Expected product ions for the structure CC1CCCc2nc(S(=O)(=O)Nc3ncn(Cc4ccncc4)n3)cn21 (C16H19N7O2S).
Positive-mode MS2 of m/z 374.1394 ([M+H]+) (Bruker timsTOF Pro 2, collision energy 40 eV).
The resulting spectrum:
major (above 30% of base peak) at m/z 96.0816,135.0925 [C8H11N2+],151.0874,199.0544.
moderate (5-30%) at m/z 155.0644 [C7H11N2S+],217.0647.
minor (below 5%) at m/z 108.0817,123.0924 [C7H11N2+].
Ion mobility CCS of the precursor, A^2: 190.8
